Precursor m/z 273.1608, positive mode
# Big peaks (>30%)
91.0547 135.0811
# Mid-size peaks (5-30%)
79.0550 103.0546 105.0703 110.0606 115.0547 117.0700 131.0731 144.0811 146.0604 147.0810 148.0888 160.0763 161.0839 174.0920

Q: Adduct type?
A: [M+H]+
Q: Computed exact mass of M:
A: 272.1525
Q: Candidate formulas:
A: C16H20N2O2 (+3.8 ppm), C13H24N2O2S (-8.5 ppm), C11H18F2N6 (-9.5 ppm), C9H17FN8O (+9.5 ppm); 15 CHNOPSFCl formulas within 10 ppm
Q: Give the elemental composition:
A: C16H20N2O2
Q: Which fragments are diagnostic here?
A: 91.0547 = benzyl/tropylium
Q: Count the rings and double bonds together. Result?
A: 8
Q: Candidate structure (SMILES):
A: COc1ccc2c(c1)CN(Cc1nc(C)c(C)o1)CC2
Q: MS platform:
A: Bruker timsTOF Pro 2
Q: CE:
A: 60 eV
